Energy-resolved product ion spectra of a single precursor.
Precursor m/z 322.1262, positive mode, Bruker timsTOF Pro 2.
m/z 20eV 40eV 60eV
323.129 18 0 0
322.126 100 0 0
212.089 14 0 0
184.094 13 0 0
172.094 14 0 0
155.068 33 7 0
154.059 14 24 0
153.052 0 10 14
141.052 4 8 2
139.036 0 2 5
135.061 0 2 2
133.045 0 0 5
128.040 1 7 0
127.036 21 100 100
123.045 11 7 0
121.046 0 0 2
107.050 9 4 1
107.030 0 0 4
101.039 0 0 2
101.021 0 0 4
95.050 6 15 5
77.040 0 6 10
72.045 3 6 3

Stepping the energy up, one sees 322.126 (C17H18F2NO3+) lose its lead to 127.036 (C7H5F2+).
What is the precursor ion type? [M+H]+. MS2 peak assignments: 212.089 C11H12F2NO+, 184.094 C10H12F2N+, 172.094 C9H12F2N+, 155.068 C9H9F2+, 154.059 C9H8F2+, 153.052 C9H7F2+, 127.036 C7H5F2+. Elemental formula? C17H17F2NO3. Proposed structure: c1cc(F)cc(F)c1C(C)CNC(=O)COc1ccccc1O.
